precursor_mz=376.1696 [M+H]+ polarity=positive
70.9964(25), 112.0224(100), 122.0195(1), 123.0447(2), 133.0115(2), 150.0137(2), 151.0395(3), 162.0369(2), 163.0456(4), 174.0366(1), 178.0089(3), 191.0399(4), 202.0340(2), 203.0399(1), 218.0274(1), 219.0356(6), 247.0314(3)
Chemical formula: C19H25N3O3S
Which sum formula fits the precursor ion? C19H26N3O3S+
Compound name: [(1-{3-methoxy-4-[(2-methyl-1,3-thiazol-4-yl)methoxy]benzoyl}pyrrolidin-3-yl)methyl](methyl)amine
Structure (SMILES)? CNCC1CCN(C(=O)c2ccc(OCc3csc(C)n3)c(OC)c2)C1
Instrument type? Bruker timsTOF Pro 2
Which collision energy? 60 eV
CCS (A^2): 200.7
